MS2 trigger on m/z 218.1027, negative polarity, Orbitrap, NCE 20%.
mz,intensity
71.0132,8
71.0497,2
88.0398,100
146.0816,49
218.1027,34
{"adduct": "[M-H]-", "formula": "C9H17NO5", "class": "Organooxygen compounds / Alcohols and polyols", "np_class": "Amino acids and Peptides / Small peptides", "smiles": "CC(C)(CO)C(O)C(=O)NCCC(=O)O", "name": "pantothenic acid", "reported_from": "Caenorhabditis elegans"}
